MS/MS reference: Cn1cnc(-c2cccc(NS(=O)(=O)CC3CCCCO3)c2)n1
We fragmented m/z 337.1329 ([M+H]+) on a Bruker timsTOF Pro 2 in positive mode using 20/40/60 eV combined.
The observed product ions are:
**30-100%** 174.091
**5-30%** 118.053 / 147.080 / 187.098 / 273.172 / 337.133 [C15H21N4O3S+]
**0-5%** 81.071 [C6H9+] / 106.053 / 146.073 [C8H8N3+] / 173.083 [C9H9N4+]
CCS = 185.0
